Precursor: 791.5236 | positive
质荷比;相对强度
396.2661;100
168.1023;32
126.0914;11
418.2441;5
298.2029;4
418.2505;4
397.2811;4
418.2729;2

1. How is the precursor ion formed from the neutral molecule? [2M+H]+
2. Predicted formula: C24H33N3O2
3. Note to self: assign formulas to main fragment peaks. 396.2661 C24H34N3O2+, 168.1023 C9H14NO2+, 126.0914 C7H12NO+
4. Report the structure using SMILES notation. CCc1cccc2c(C3CCN(C(=O)CC(C)N4CCCCC4=O)CC3)c[nH]c12
5. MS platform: Bruker timsTOF Pro 2
6. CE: stepped 20/40/60 eV
7. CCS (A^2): 265.3
